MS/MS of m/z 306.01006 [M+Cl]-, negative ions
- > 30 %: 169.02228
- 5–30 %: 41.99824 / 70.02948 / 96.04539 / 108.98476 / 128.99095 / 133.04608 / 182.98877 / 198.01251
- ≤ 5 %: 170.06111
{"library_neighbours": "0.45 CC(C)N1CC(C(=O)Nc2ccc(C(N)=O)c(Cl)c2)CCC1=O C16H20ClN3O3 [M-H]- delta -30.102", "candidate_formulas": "C8H10ClN7S (-0.1 ppm), C10H7F2N3O4 (+0.7 ppm), C12H11ClFNO3 (-1.8 ppm), C6H12ClFN5O2P (+2.0 ppm), C11H3F2N7 (-4.2 ppm); 15 CHNOPSFCl formulas within 5 ppm", "formula": "C12H11ClFNO3", "fragments": "198.01251 C9H6ClFNO-, 182.98877 C8H3ClFNO-, 169.02228 C9H7ClF-, 133.04608 C9H6F-, 128.99095 C6H3ClF-, 108.98476 C6H2Cl-, 96.04539 C5H6NO-, 41.99824 CNO-", "diagnostic_ions": "41.99824 = cyanate", "smiles": "CN1C(=O)CC(C(=O)O)C1c1ccc(Cl)c(F)c1", "instrument": "Orbitrap ID-X", "collision_energy": "NCE 60"}
